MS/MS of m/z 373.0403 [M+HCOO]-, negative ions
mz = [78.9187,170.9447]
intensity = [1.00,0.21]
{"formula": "C13H17BrN2O3", "diagnostic_ions": "78.9187 = bromide", "groups": "amide; benzene ring; aryl bromide", "smiles": "CC(=O)NCCNC(=O)CCOc1cccc(Br)c1", "instrument": "Bruker timsTOF Pro 2", "collision_energy": "60 eV", "ccs": "180.3"}
